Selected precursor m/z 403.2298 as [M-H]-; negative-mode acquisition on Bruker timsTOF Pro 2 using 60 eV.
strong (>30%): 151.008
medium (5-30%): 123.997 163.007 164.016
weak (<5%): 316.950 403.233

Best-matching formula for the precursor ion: C20H31N6OS-
If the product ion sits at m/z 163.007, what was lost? C14H28N2O
Based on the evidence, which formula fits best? C20H32N6OS
Substructures: amide, tertiary amine, aniline nitrogen, thiazole, pyrimidine
Structure, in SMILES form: CN(C)C(C)(C)C(=O)NC1CCC(C)(C)CC1CNc1ncnc2scnc12
